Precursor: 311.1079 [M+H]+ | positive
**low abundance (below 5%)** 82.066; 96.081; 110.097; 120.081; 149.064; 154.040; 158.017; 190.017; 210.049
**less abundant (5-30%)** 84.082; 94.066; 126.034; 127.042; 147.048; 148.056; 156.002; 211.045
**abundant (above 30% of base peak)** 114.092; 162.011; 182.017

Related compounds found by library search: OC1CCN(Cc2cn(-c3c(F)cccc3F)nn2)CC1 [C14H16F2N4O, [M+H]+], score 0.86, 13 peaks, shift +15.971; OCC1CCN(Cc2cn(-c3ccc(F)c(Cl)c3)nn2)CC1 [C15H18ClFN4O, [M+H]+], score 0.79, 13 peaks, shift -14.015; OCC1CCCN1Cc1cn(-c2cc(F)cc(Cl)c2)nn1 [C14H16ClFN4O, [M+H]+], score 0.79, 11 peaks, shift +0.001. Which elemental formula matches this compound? C14H16ClFN4O. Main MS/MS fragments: 190.017 C9H5ClN3+, 154.040 C9H4N3+, 114.092 C6H12NO+, 94.066 C6H8N+, 84.082 C5H10N+. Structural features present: alcohol, tertiary amine, benzene ring, piperidine, aryl fluoride, aryl chloride. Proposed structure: c1cc(Cl)cc(F)c1-n1cc(CN2CCC(O)CC2)nn1. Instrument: Bruker timsTOF Pro 2. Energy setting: 40 eV. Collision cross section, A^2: 175.4.
